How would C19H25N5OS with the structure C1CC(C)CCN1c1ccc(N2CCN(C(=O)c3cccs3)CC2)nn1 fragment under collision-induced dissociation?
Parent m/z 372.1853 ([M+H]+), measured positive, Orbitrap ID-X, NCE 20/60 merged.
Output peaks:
s 30-100%:
110.9896 [C5H3OS+] 372.1848 [C19H26N5OS+]
w 0-5%:
98.0961 [C6H12N+] 122.0710 [C6H8N3+] 154.0318 [C7H8NOS+] 178.1337 [C10H16N3+] 205.1446 [C11H17N4+] 217.1447 [C12H17N4+] 219.1603 [C12H19N4+] 260.1868 [C14H22N5+]
